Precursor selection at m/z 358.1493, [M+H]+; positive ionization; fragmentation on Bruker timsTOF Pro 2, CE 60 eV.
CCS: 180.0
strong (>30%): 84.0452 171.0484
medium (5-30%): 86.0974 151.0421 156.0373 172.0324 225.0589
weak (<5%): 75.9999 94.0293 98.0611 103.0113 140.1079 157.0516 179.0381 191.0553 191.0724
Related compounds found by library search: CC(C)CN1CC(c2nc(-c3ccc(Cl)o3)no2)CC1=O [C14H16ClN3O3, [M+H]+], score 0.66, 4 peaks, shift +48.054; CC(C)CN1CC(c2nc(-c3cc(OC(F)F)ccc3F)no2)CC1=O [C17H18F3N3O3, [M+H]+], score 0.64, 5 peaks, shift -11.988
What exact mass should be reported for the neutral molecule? 357.1413
Provide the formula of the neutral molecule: C15H18F3N5O2
Give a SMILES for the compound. CC(C)CN1CC(c2nc(-c3cn(C)nc3C(F)(F)F)no2)CC1=O
Proposed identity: 4-{3-[1-methyl-3-(trifluoromethyl)-1H-pyrazol-4-yl]-1,2,4-oxadiazol-5-yl}-1-(2-methylpropyl)pyrrolidin-2-one
